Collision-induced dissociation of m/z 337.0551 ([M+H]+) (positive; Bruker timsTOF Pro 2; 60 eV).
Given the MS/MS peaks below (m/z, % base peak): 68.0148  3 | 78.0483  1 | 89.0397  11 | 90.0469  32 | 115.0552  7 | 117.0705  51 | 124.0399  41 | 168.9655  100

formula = C15H17BrN2O2
name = N-[2-(4-bromophenyl)propyl]-5-ethyl-1,3-oxazole-4-carboxamide
smiles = CCc1ocnc1C(=O)NCC(C)c1ccc(Br)cc1
